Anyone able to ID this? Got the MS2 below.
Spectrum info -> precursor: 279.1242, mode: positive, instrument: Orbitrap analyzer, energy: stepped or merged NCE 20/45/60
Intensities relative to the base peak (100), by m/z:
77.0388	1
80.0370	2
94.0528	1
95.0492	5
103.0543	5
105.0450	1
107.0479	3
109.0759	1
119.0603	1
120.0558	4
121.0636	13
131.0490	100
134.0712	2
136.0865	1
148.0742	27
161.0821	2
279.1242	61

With [M+H]+ as the ion type, we get M = 279.1242 - 1.0073 = 278.1169.
5 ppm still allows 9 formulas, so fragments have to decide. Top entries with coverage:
C8H16ClFN8 -0.4 ppm, 88%
C16H14N4O +0.6 ppm, 100%
C8H18N6O3S +2.9 ppm, 16%
C13H15FN4O2 -3.5 ppm, 100%
Parsimony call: C16H14N4O (+0.6 ppm, RDBE 12) beats C13H15FN4O2, which covers the fragments equally but needs more heteroatom kinds.
Fragment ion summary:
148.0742 C7H8N4+, loss of C9H7O
131.0490 C9H7O+, loss of C7H8N4
120.0558 C6H6N3+, loss of C10H9NO
103.0543 C8H7+, loss of C8H8N4O
Bond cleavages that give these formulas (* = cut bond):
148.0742 *Nc1cnc2n[nH]c(C)c2c1
131.0490 *Cc1ccc2occc2c1
120.0558 *c1cnc2n[nH]c(*)c2c1
Conclusion: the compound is c12ccc(CNc3cnc4n[nH]c(C)c4c3)cc1cco2, formula C16H14N4O.
